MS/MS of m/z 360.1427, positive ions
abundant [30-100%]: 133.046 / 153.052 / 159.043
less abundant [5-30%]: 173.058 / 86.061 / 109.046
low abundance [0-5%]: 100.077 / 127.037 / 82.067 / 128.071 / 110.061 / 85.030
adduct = [M+H]+
candidate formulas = C17H20F3NO4 (+2.7 ppm), C12H21ClF3N5O2 (+5.1 ppm), C20H17N5O2 (-7.8 ppm), C12H19ClFN9O (-8.6 ppm); 71 CHNOPSFCl formulas within 10 ppm
formula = C17H20F3NO4
diagnostic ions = 100.077 = methylene-morpholinium
rdbe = 7
groups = carboxylic acid; amide; benzene ring; morpholine; trifluoromethyl
smiles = CC(CC(=O)N1CCOC(CC(=O)O)C1)c1ccc(C(F)(F)F)cc1
instrument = Bruker timsTOF Pro 2
collision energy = 60 eV
ccs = 179.9
